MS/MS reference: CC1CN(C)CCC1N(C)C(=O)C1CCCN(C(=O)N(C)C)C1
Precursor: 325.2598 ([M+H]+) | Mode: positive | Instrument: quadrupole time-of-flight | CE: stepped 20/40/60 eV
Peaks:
major, over 30% at m/z 112.1125	183.1132	325.2606.
moderate, 5 to 30% at m/z 69.0699	72.0443	110.0605	155.1183	280.2022.
